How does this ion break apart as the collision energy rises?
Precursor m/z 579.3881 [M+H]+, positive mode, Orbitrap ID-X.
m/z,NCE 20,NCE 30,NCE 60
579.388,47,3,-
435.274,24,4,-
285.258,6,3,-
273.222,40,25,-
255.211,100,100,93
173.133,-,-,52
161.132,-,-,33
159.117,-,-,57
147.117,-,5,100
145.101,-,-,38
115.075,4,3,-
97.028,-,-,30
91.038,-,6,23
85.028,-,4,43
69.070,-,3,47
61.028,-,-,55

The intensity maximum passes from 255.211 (C19H27+) at low energy to 147.117 (C11H15+) at high energy.
Question: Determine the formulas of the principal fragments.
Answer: 435.274 C25H39O6+, 273.222 C19H29O+, 255.211 C19H27+, 173.133 C13H17+, 161.132 C12H17+, 159.117 C12H15+, 147.117 C11H15+, 145.101 C11H13+
Question: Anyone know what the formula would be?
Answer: C33H54O8
Question: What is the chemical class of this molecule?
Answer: Steroids and steroid derivatives
Question: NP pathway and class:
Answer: Terpenoids; Steroids; Spirostane steroids
Question: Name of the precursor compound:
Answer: TIMOSAPONIN A1
Question: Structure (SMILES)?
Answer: CC1CCC2(OC1)OC1CC3C4CCC5CC(OC6OC(CO)C(O)C(O)C6O)CCC5(C)C4CCC3(C)C1C2C
Question: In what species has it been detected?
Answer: Anemarrhena asphodeloides, Solanum melongena, Solanum lyratum
